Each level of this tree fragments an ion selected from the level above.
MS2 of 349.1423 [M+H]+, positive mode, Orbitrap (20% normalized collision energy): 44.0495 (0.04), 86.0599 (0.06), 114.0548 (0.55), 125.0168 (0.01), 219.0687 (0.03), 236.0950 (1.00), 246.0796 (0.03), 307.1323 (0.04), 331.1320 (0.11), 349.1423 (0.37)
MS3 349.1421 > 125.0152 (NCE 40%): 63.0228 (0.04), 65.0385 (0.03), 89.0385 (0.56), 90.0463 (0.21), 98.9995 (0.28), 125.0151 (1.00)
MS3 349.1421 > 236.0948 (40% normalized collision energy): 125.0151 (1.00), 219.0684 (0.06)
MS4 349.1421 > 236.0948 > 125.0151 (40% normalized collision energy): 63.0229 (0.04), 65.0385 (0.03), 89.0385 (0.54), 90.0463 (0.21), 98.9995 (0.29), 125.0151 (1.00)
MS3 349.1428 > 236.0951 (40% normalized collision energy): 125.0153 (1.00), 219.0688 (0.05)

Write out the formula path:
C17H22ClN4O2+ -(C10H16N4O2)-> C7H6Cl+
C17H22ClN4O2+ -(C5H7NO2)-> C12H15ClN3+ -(C5H9N3)-> C7H6Cl+
1. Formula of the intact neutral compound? C17H21ClN4O2
2. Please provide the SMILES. C(Cc1cn(Cc2ccc(Cl)cc2)cn1)NC(=O)CN(C)C(C)=O
